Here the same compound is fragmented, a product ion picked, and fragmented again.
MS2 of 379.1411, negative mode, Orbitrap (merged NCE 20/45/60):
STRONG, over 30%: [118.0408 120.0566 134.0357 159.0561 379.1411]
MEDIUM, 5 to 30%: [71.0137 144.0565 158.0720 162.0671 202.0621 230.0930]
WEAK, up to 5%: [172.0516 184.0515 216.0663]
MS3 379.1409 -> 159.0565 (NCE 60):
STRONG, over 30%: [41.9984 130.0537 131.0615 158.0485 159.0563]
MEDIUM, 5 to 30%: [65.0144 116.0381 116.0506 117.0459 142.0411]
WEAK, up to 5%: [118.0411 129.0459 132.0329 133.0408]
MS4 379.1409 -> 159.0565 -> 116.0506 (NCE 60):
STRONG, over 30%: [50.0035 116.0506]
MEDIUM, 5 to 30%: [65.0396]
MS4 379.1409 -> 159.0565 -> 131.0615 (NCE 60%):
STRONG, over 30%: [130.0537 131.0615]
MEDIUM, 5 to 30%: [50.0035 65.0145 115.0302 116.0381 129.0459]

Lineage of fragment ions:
C20H19N4O4- -(C11H12N2O3)-> C9H7N2O- -(CHNO)-> C8H6N-
C20H19N4O4- -(C11H12N2O3)-> C9H7N2O- -(CO)-> C8H7N2-
Adduct	[M-H]-
Formula	C20H20N4O4
Smiles	COc1ccccc1N1CC(C(=O)N2CCC(=O)Nc3ccncc32)CC1=O
Name	1-(2-methoxyphenyl)-4-{2-oxo-1H,2H,3H,4H,5H-pyrido[3,4-b][1,4]diazepine-5-carbonyl}pyrrolidin-2-one
